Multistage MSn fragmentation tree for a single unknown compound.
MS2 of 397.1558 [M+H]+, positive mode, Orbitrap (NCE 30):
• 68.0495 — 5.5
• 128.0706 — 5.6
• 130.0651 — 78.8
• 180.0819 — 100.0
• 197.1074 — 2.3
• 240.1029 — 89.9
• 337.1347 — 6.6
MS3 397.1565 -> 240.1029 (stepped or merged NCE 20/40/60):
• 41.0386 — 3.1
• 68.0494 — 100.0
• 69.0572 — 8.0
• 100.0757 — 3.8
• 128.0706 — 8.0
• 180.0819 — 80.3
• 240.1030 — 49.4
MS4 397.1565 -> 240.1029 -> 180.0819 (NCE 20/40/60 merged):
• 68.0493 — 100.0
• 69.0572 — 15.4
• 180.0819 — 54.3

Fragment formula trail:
C22H22FN2O4+ -(C10H7NO)-> C12H15FNO3+ -(C2H4O2)-> C10H11FNO+
Q: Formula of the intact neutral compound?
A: C22H21FN2O4
Q: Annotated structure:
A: c1cccc2[nH]cc(CC(=O)N3CC(Oc4ccccc4F)CC3C(=O)OC)c12
